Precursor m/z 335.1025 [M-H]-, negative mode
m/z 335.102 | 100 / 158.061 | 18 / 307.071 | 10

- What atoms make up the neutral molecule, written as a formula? C19H16N2O4
- Inferred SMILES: Cn1c(=O)cc(C(=O)Nc2ccc3c(c2)OCCO3)c2ccccc21
- Identify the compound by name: CeMMEC13
- Instrument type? Orbitrap ID-X
- Which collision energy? NCE 20
